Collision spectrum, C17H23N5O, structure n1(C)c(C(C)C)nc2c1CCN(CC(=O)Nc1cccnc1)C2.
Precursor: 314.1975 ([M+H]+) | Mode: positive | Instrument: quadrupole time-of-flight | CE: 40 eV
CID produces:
strong (>30%): 151.124 [C9H15N2+]
medium (5-30%): 95.061 [C5H7N2+] 107.061 [C6H7N2+] 121.040 [C6H5N2O+] 136.100 [C8H12N2+] 164.082 [C8H10N3O+]
weak (<5%): 135.092 [C8H11N2+] 163.123 [C10H15N2+] 192.150 [C11H18N3+]
Collision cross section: 176.9
